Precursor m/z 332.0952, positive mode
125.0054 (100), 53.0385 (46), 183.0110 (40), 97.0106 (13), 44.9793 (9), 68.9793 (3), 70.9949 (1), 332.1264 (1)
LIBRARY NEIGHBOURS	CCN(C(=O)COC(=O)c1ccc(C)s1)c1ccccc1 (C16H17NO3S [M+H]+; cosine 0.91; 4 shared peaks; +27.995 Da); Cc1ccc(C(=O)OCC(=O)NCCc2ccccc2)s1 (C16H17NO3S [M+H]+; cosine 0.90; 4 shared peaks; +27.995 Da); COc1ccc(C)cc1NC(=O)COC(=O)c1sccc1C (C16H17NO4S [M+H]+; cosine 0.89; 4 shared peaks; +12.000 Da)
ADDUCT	[M+H]+
FORMULA	C17H17NO4S
SMILES	C1CN(C(=O)COC(=O)c2ccc(C)s2)c2cc(C)ccc2O1
INSTRUMENT	Orbitrap ID-X, MSn scans merged into one pseudo-MS2
COLLISION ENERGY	merged NCE 15/20/40/60
